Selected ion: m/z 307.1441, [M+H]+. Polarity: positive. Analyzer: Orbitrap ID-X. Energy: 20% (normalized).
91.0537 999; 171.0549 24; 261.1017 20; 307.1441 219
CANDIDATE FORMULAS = C19H18N2O2 (0.0 ppm), C10H20FN6O2P (-0.4 ppm), C11H22N4O4S (+2.1 ppm); 17 CHNOPSFCl formulas within 5 ppm
FORMULA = C19H18N2O2
PRECURSOR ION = C19H19N2O2+
SMILES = CCOC(=O)c1cn(Cc2ccccc2)nc1-c1ccccc1
